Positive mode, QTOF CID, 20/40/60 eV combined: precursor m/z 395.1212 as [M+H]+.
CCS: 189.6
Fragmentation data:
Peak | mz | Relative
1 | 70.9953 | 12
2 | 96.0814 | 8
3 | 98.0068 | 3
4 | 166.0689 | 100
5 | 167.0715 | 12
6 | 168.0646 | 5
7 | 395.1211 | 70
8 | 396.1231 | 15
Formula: C17H22N4O3S2
Smiles: CS(=O)(=O)N1CCc2c(ncn(Cc3csc(C4CCCC4)n3)c2=O)C1
